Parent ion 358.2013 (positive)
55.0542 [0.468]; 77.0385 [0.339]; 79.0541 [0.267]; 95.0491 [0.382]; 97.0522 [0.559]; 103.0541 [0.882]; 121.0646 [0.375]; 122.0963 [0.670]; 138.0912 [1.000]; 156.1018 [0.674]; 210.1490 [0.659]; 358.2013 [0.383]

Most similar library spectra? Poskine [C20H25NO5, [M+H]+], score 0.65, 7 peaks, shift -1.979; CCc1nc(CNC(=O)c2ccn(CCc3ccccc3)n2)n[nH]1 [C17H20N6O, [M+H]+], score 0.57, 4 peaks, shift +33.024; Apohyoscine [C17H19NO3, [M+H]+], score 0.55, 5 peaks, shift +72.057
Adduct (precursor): [M]+
Which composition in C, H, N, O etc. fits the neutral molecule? C21H28NO4+
Parent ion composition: C21H28NO4+
Class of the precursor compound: Beta hydroxy acids and derivatives
Report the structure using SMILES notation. C[N+]1(CC2CC2)C2CC(OC(=O)C(CO)c3ccccc3)CC1C1OC12
Annotated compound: cimetropium
Which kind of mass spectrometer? Orbitrap ID-X, MSn scans merged into one pseudo-MS2
Energy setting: merged NCE 20/30/40/60
